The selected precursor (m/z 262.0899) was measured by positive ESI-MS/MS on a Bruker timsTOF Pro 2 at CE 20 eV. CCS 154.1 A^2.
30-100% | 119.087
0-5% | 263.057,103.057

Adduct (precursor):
[M+H]+
Exact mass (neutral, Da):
261.0823
What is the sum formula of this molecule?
C14H15NO2S
Deduced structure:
Cc1ccc(C)c(CS(=O)(=O)c2ccccn2)c1
